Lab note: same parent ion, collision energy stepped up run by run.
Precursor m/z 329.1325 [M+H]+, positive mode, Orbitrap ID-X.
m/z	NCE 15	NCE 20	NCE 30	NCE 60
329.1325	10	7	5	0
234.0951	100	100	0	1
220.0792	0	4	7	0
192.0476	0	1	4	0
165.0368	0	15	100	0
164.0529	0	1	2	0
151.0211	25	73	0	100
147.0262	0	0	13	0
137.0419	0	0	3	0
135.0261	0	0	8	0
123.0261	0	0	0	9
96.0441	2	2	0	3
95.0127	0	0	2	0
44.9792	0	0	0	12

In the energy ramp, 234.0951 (C13H16NOS+) starts as the base peak and 151.0211 (C8H7OS+) ends as it.
{"fragments": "234.0951 C13H16NOS+; 165.0368 C9H9OS+; 151.0211 C8H7OS+; 44.9792 CHS+", "formula": "C18H20N2O2S", "smiles": "CSc1ccccc1C(=O)N1CCCC(Oc2ccncc2)C1"}
